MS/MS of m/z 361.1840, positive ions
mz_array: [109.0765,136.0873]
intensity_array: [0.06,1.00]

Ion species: [M+H]+
Determine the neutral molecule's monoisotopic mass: 360.1762
Formula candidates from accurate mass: C19H22F2N4O (+1.5 ppm), C11H29N4O7P (-1.8 ppm), C12H28N2O10 (+6.5 ppm), C18H32O3S2 (-7.1 ppm), C18H24N4O4 (-8.4 ppm); 62 CHNOPSFCl formulas within 10 ppm
Suggest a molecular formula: C19H22F2N4O
Major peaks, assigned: 136.0873 C7H10N3+, 109.0765 C6H9N2+
Proposed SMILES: Cn1ncc2c1CCNC2C(=O)N1CCC(c2ccc(F)cc2F)CC1
MS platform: Bruker timsTOF Pro 2
Collision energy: 40 eV
Collision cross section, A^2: 190.9
